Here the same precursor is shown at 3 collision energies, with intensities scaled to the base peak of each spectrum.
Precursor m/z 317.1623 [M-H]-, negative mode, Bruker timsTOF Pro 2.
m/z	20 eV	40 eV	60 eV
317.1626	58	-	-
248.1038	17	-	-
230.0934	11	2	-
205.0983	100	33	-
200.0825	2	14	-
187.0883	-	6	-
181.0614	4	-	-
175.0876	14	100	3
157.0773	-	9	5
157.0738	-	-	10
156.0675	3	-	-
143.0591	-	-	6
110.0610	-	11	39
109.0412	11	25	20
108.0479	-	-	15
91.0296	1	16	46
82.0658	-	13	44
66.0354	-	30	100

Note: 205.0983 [C11H13N2O2-] is the top peak at low CE, replaced by 66.0354 [C4H4N-] once the energy is high.
Q: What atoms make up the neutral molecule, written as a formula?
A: C16H22N4O3
Q: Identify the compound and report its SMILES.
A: CC(C)c1noc(C(NC(=O)c2ccc[nH]2)C2CCOCC2)n1
